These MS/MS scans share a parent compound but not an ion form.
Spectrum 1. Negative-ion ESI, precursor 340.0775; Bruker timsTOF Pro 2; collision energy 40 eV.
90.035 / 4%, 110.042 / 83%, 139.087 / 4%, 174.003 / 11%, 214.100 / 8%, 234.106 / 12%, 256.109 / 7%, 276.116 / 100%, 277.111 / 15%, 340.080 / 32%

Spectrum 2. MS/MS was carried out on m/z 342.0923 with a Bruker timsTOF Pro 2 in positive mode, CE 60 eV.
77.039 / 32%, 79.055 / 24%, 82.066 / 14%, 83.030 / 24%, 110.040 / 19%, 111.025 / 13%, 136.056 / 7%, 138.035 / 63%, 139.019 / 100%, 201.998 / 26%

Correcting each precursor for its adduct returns 341.0848 from 340.0775 as [M-H]-; 341.0850 from 342.0923 as [M+H]+.
Formula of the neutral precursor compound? C14H16FN3O4S
What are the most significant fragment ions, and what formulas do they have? from the [M+H]+ precursor, 201.998 C7H5FNO3S+, 138.035 C7H5FNO+, 110.040 C6H5FN+, 82.066 C5H8N+, 79.055 C6H7+
Annotated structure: NS(=O)(=O)c1ccc(C(=O)N2C3CCC2CC(=O)NC3)c(F)c1
